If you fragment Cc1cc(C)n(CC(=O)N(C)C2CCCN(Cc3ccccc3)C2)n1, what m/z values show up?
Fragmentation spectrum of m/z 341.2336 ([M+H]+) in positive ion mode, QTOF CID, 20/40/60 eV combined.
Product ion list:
Peak, m/e, abundance
1, 91.0544, 86
2, 109.0767, 7
3, 137.0718, 4
4, 174.1287, 88
5, 205.1708, 6
6, 341.2344, 100
CCS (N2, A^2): 181.8
